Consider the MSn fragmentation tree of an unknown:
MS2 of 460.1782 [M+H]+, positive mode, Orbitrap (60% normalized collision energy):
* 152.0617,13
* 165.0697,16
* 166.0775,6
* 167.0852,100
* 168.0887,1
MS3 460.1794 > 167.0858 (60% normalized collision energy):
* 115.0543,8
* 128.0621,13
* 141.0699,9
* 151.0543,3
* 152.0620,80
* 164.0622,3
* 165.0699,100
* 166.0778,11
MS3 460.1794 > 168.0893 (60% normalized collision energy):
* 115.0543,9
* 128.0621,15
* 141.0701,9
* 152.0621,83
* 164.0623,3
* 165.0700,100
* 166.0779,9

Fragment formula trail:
C27H27ClN3O2+ -(C14H16ClN3O2)-> C13H11+
1. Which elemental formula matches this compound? C27H26ClN3O2
2. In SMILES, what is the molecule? O=C1CC(N2CCN(C(c3ccccc3)c3ccccc3)CC2)C(=O)N1c1ccccc1Cl
